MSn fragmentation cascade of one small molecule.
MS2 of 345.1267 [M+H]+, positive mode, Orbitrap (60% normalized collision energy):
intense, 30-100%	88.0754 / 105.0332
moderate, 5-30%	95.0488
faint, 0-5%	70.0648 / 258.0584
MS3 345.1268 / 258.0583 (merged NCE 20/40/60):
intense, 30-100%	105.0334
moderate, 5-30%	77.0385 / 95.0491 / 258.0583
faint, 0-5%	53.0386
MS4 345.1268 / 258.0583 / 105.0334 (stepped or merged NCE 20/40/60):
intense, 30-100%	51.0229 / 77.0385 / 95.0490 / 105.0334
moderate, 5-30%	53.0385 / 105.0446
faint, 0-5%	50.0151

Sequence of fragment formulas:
C18H21N2O3S+, minus C4H9NO gives C14H12NO2S+, minus C7H7NOS gives C7H5O+
Which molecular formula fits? C18H20N2O3S
Annotated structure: Cc1sc(NC(=O)c2ccccc2)c(C(=O)N2CCOCC2)c1C
